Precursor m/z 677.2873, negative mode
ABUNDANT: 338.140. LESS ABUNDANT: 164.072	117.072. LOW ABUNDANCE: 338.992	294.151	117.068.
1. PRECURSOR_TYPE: [2M-H]-
2. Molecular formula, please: C20H21NO4
3. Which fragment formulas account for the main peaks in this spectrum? 338.140 C20H20NO4-; 164.072 C9H10NO2-; 117.072 C9H9-
4. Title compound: (3S,4R)-1-[2-(benzyloxy)acetyl]-4-phenylpyrrolidine-3-carboxylic acid
5. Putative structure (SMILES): O=C(O)C1CN(C(=O)COCc2ccccc2)CC1c1ccccc1
6. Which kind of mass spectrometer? Bruker timsTOF Pro 2
7. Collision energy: 40 eV
8. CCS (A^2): 259.7
